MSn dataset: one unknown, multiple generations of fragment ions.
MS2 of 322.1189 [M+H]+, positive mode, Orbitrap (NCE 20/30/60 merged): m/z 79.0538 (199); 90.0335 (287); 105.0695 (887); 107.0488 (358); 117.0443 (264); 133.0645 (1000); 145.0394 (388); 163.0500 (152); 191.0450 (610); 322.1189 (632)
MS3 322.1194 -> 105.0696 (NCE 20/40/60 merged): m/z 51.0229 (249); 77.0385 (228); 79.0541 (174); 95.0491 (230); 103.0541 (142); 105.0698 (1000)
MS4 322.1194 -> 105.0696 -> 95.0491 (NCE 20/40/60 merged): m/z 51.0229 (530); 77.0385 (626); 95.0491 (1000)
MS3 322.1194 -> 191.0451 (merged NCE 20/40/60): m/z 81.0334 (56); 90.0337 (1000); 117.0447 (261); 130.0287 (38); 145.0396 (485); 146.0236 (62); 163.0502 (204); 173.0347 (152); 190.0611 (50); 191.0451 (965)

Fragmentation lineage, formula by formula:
C18H16N3O3+ -(C10H7N3O3)-> C8H9+
formula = C18H15N3O3
smiles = O=C(NC1COc2ccccc2C1)c1n[nH]c(=O)c2ccccc12
